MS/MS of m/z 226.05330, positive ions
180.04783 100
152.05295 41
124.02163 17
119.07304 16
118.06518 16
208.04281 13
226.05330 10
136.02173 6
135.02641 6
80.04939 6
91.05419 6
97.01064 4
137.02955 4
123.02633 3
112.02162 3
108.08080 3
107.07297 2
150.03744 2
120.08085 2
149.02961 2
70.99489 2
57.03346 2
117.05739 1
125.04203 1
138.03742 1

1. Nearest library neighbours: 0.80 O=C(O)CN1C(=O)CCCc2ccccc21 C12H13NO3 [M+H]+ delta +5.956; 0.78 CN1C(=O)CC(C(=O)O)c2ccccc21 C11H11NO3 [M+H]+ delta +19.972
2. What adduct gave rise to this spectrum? [M+H]+
3. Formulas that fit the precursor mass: C10H11NO3S (+0.3 ppm), C10H9ClFN3 (-3.9 ppm), C5H12ClN5OS (+4.1 ppm); 7 CHNOPSFCl formulas within 5 ppm
4. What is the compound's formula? C10H11NO3S
5. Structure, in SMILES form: c12ccsc1CCCC(=O)N2CC(=O)O
6. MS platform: Orbitrap ID-X
7. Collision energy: stepped or merged NCE 15/20/30/60
